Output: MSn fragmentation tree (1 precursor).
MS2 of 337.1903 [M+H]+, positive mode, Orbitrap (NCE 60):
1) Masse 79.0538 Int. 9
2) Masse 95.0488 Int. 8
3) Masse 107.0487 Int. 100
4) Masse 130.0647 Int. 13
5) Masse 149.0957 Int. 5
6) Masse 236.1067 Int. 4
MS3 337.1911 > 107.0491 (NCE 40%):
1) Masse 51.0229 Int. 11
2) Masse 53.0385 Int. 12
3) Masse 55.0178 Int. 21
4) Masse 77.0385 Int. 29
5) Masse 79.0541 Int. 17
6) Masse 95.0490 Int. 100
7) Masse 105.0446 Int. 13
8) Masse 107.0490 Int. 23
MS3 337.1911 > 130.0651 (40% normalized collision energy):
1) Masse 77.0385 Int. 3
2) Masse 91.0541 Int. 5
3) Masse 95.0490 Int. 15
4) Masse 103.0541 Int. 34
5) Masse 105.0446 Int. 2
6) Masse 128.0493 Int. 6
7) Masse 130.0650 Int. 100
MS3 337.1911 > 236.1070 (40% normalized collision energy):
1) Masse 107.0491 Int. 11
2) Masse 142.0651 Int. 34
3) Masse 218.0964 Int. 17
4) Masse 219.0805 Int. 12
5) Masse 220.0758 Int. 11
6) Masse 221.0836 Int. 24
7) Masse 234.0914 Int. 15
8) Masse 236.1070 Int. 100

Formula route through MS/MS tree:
C21H25N2O2+ -(C14H18N2O)-> C7H7O+
C21H25N2O2+ -(C12H17NO2)-> C9H8N+
- Neutral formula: C21H24N2O2
- Translate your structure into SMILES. CC(C)Oc1cccc(CN(C)C(=O)Cc2c[nH]c3ccccc23)c1
